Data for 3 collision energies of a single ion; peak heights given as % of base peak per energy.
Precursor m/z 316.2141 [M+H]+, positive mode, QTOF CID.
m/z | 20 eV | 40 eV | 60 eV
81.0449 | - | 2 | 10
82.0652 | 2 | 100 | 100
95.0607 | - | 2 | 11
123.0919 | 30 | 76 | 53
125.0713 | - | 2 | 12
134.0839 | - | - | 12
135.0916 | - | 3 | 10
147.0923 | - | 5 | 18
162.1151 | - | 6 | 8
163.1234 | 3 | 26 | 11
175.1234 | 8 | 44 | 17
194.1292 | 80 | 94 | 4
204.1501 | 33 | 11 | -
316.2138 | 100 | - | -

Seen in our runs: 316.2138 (C17H26N5O+) tops the low-energy scan, 82.0652 (C5H8N+) tops the high-energy scan.
Exercise: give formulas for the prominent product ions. 204.1501 C12H18N3+, 194.1292 C10H16N3O+, 175.1234 C11H15N2+, 163.1234 C10H15N2+, 147.0923 C9H11N2+, 135.0916 C8H11N2+, 134.0839 C8H10N2+, 125.0713 C6H9N2O+. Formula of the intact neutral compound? C17H25N5O. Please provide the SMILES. CCCc1nc(CN2CCCC2c2nc3c([nH]2)CCCC3)no1.
